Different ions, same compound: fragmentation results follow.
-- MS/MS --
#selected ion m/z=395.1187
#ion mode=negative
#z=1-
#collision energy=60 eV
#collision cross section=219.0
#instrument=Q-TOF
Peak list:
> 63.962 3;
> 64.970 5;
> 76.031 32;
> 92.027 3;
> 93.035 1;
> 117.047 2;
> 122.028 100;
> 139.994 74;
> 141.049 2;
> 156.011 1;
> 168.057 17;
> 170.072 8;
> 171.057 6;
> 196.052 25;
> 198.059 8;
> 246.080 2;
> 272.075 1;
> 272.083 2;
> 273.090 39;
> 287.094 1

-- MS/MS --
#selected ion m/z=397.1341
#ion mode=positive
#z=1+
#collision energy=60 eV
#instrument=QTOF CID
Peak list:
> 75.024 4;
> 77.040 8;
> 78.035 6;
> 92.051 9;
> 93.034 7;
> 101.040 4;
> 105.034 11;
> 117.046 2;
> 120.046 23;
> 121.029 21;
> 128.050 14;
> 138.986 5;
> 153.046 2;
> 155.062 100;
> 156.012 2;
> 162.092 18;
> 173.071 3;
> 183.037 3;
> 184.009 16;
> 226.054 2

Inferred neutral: 396.1260 from 395.1187 as [M-H]-; 396.1268 from 397.1341 as [M+H]+
Question: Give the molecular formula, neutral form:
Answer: C20H20N4O3S
Question: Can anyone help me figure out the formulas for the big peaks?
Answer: from the [M+H]+ precursor, 155.062 C10H7N2+; 120.046 C7H6NO+; 105.034 C7H5O+; 92.051 C6H6N+; 77.040 C6H5+
Question: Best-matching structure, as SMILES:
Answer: CC(C)NS(=O)(=O)c1ccc(C(=O)Nc2ccc(-c3ccccn3)cn2)cc1
